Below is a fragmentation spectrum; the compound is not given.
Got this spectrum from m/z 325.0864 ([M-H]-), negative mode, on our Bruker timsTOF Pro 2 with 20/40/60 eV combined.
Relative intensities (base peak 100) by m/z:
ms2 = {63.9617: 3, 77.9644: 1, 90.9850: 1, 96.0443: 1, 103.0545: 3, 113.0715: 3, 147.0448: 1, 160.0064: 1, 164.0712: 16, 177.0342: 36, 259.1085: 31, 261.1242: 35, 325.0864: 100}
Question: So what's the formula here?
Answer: C14H18N2O5S
Question: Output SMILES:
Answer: O=S1(=O)CCCN1CC(=O)NC(CC(=O)O)c1ccccc1
